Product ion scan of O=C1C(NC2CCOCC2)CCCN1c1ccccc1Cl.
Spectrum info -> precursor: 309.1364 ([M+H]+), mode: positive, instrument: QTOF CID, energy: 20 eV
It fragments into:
#Peak m/z|intensity|assignment
154.123|35|C9H16NO+
180.058|57|C10H11ClN+
225.080|29|C11H14ClN2O+
237.080|33|C12H14ClN2O+
309.137|100|C16H22ClN2O2+
